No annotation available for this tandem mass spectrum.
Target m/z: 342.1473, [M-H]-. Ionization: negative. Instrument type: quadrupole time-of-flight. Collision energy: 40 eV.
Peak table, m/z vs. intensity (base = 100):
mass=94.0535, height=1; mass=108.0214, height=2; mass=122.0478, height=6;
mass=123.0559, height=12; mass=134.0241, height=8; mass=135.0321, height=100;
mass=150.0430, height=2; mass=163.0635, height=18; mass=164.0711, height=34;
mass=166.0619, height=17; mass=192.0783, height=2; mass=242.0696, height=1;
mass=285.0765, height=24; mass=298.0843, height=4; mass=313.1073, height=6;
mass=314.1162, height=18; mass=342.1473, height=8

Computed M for [M-H]-: 342.1473 + 1.0073 = 343.1546
Tolerance 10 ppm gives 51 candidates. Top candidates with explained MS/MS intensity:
C17H26ClNO4 -1.3 ppm, 92%
C11H21N9O2S +2.0 ppm, 100%
C18H21N3O4 +4.0 ppm, 100%
C13H22ClN7O2 +6.5 ppm, 100%
C13H30ClN3OS2 +7.9 ppm, 94%
Candidate C18H21N3O4 preferred (+4.0 ppm, RDBE 10); candidates such as C11H21N9O2S achieve the same coverage only with more heteroatom kinds.
Working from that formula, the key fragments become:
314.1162 C16H16N3O4-, loss of ethylene (C2H4)
313.1073 C16H15N3O4-, loss of C2H5
285.0765 C14H11N3O4-, loss of C4H9
166.0619 C7H8N3O2-, loss of C11H12O2
164.0711 C9H10NO2-, loss of C9H10N2O2
163.0635 C9H9NO2-, loss of C9H11N2O2
135.0321 C7H5NO2-, loss of C11H15N2O2
134.0241 C7H4NO2-, loss of C11H16N2O2
123.0559 C6H7N2O-, loss of C12H13NO3
The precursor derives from N-(6-ethoxy-3,4-dihydro-2H-1-benzopyran-4-yl)-2-ethyl-6-oxo-1,6-dihydropyrimidine-5-carboxamide (C18H21N3O4), SMILES c1(=O)[nH]c(CC)ncc1C(=O)NC1CCOc2ccc(OCC)cc21.
The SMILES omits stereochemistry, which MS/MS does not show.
